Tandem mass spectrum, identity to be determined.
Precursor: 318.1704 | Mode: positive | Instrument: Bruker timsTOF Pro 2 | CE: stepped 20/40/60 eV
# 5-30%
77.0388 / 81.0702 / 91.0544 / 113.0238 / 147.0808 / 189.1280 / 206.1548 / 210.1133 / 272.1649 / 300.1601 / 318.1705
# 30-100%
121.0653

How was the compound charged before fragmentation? [M+H]+. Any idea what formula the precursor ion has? C18H24NO4+. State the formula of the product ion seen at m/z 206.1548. C13H20NO+. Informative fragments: 121.0653 = methoxybenzyl; 91.0544 = benzyl/tropylium; 77.0388 = phenyl. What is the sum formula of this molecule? C18H23NO4. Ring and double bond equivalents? 8. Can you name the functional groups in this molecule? carboxylic acid, amide, methoxy, benzene ring, piperidine. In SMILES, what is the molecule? COc1ccc(CC2CCCCN2C(=O)C2CC2C(=O)O)cc1.
